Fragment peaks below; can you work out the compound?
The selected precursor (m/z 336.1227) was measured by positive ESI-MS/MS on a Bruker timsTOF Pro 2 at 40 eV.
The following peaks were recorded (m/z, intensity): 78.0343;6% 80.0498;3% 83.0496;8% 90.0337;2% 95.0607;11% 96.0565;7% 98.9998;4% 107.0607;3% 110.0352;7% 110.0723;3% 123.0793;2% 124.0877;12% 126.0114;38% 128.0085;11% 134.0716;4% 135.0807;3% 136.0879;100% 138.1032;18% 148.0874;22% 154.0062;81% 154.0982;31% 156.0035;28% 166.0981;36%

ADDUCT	[M+H]+
FORMULA	C15H18ClN5O2
SMILES	Cc1nnc(C2OCCC2CNC(=O)c2cncc(Cl)c2C)[nH]1
NAME	5-chloro-4-methyl-N-{[(2S,3S)-2-(5-methyl-4H-1,2,4-triazol-3-yl)oxolan-3-yl]methyl}pyridine-3-carboxamide
